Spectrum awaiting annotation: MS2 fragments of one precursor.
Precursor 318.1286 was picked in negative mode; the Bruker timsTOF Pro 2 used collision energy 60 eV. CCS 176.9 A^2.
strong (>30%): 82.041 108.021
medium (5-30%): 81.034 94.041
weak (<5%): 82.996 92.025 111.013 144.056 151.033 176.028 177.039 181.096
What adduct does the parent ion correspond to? [M-H]-
Calculate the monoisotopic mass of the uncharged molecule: 319.1354
Identify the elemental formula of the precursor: C16H20N3O2S-
Assigned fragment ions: 108.021 C4H2N3O-, 82.041 C3H4N3-, 81.034 C5H5O-
Note: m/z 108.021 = C4H2N3O-
Neutral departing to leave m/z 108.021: C12H18OS
State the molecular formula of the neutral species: C16H21N3O2S
How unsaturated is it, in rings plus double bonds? 8
List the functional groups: amide, thiophene, pyrazole
Tentative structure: CCC1CC(C(=O)Nc2ccnn2Cc2ccsc2)CCO1
